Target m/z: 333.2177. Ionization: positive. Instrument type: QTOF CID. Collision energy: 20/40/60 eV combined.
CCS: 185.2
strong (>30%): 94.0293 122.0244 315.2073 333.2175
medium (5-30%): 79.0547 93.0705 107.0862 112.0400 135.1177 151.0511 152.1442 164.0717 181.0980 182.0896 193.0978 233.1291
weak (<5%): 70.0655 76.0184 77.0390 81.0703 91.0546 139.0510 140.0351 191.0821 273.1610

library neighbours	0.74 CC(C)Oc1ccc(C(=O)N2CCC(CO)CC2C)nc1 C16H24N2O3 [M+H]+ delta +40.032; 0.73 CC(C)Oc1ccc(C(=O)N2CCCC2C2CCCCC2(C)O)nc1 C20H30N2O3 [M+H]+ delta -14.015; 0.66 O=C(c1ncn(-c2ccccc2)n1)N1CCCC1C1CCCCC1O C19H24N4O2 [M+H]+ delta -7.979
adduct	[M+H]+
neutral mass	332.2100
formula	C19H28N2O3
smiles	CC(C)Oc1ccc(C(=O)N2CCCC2C2CCCCC2O)nc1
